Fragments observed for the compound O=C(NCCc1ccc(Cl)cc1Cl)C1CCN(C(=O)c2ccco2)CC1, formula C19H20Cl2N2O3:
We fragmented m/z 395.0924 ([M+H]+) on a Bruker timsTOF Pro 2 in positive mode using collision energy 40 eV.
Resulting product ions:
Big peaks, >30%: 95.013 [C5H3O2+] 178.087 [C10H12NO2+]
Mid-size peaks, 5-30%: 124.040 [C6H6NO2+] 172.993 [C8H7Cl2+] 206.081 [C11H12NO3+]
Small peaks, <5%: 112.076 [C6H10NO+] 110.061 [C6H8NO+]
